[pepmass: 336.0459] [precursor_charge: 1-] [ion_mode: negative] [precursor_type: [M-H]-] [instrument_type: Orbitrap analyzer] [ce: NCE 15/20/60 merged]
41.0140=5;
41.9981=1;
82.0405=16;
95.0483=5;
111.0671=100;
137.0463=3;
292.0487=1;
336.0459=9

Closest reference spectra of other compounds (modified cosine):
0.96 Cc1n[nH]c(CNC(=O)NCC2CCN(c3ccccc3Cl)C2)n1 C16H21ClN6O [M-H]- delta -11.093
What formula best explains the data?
C13H16BrN5O
Main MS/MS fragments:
111.0671 C4H7N4-; 95.0483 C4H5N3-; 82.0405 C3H4N3-
In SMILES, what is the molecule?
Cc1nc(CNC(=O)NC(C)c2ccc(Br)cc2)n[nH]1
